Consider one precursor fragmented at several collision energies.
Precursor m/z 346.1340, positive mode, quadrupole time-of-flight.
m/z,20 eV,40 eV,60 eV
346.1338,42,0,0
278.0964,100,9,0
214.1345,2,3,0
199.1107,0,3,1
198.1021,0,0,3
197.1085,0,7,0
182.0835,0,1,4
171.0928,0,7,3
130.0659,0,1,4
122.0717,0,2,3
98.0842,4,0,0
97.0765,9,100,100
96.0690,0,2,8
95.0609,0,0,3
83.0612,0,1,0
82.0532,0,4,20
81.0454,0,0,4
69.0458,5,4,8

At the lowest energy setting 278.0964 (C13H16N3O2S+) is the base peak; at the highest, 97.0765 (C5H9N2+) is.
1. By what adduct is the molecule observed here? [M+H]+
2. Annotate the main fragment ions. 278.0964 C13H16N3O2S+, 97.0765 C5H9N2+, 82.0532 C4H6N2+
3. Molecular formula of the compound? C16H19N5O2S
4. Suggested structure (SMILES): Cc1cccc(S(=O)(=O)N2CCN(C)C(c3ncc[nH]3)C2)c1C#N
